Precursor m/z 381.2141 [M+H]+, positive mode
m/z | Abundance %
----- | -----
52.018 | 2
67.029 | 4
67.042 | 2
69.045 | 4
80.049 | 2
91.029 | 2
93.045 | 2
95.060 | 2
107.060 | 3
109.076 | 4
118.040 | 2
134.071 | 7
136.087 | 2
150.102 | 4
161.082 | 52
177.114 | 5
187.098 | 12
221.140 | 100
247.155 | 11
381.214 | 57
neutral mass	380.2073
formula	C19H24N8O
fragments	221.140 C11H17N4O+; 187.098 C10H11N4+; 161.082 C8H9N4+
rdbe	12
name	4-[6-methyl-2-(4-{pyrazolo[1,5-a]pyrimidin-5-yl}piperazin-1-yl)pyrimidin-4-yl]morpholine
smiles	c1cn2nccc2nc1N1CCN(c2nc(C)cc(N3CCOCC3)n2)CC1
instrument	Orbitrap ID-X, MSn scans merged into one pseudo-MS2
collision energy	NCE 20/40/45/60 merged
